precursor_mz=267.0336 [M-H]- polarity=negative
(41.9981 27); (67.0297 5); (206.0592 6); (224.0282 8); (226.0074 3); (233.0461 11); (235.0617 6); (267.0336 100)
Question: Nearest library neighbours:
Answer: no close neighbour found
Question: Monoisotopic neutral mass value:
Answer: 268.0419
Question: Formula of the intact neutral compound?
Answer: C13H8N4OS
Question: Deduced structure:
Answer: O=C1Nc2ccc3ncsc3c2C1=Cc1cnc[nH]1
Question: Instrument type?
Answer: Orbitrap ID-X, MSn scans merged into one pseudo-MS2
Question: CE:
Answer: NCE 20/40/45/60 merged
